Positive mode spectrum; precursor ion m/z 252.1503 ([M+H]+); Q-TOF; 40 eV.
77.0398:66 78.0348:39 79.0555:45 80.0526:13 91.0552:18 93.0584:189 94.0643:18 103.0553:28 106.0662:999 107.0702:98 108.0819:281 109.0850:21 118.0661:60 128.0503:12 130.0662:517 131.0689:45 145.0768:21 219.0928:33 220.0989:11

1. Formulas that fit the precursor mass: C13H18FN3O (-1.5 ppm), C16H17N3 (+3.1 ppm), C8H21N5O2S (+5.7 ppm); 8 CHNOPSFCl formulas within 10 ppm
2. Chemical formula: C16H17N3
3. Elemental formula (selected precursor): C16H18N3+
4. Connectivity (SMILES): Cc1ncccc1CNCc1cc2ccccc2[nH]1
5. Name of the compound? [(1H-indol-2-yl)methyl][(2-methylpyridin-3-yl)methyl]amine
